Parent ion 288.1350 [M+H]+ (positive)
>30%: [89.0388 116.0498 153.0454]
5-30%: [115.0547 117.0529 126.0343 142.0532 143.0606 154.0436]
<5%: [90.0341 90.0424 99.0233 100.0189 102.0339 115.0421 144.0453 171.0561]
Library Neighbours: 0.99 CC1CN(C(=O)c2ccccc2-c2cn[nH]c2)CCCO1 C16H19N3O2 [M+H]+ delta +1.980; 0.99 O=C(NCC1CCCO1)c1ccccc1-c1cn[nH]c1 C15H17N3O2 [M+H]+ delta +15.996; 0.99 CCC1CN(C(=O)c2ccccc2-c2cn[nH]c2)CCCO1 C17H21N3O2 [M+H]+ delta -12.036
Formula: C15H17N3O3
Precursor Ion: C15H18N3O3+
Fragments: 153.0454 C10H5N2+; 142.0532 C9H6N2+; 126.0343 C9H4N+; 116.0498 C8H6N+; 89.0388 C7H5+
Groups: amide; alcohol; benzene ring; morpholine; pyrazole
Smiles: O=C(c1ccccc1-c1cn[nH]c1)N1CCOC(CO)C1
Instrument: Bruker timsTOF Pro 2
Collision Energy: 60 eV
Ccs: 162.8
